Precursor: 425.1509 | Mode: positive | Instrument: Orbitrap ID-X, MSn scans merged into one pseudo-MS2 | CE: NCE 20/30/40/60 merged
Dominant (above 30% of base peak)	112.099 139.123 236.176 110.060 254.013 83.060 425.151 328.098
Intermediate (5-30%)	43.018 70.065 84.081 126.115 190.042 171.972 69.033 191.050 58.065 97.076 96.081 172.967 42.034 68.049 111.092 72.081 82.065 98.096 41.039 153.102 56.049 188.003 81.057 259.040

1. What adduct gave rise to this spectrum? [M+H]+
2. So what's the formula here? C20H26Cl2N4O2
3. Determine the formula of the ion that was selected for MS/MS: C20H27Cl2N4O2+
4. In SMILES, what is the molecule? Cc1nc(CN2CCCN(C(C)C(=O)Nc3cccc(Cl)c3Cl)CC2)oc1C
